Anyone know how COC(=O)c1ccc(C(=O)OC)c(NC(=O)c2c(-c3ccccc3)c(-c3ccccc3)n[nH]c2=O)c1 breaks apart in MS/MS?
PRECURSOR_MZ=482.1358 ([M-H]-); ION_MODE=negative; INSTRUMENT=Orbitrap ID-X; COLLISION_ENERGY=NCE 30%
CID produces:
{"mz": [41.9982, 65.9982, 117.0342, 200.0347, 244.0241, 244.0758, 247.0866, 272.0818, 378.1211, 406.1185, 450.1080], "I": [80, 4, 16, 4, 14, 7, 12, 100, 11, 12, 98], "ion": ["CNO-", "", "C8H5O-", "", "", "", "C16H11N2O-", "C17H10N3O-", "", "C25H16N3O3-", "C26H16N3O5-"]}
